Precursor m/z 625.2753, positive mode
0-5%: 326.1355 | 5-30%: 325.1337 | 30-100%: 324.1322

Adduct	[2M+Na]+
Formula	C16H19N3O3
Precursor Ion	C32H38N6NaO6+
Instrument	Bruker timsTOF Pro 2
Collision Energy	20 eV
Ccs	234.4
